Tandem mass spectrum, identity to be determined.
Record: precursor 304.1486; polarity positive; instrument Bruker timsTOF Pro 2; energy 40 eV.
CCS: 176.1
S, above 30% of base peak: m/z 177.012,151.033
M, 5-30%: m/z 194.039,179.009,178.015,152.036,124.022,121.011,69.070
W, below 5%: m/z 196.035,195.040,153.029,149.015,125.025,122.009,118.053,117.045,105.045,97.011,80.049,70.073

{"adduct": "[M+H]+", "formula": "C16H21N3OS", "groups": "amide, thiophene, pyrazole", "smiles": "CC1CCC(NC(=O)c2ccc(-c3cc[nH]n3)s2)C(C)C1"}
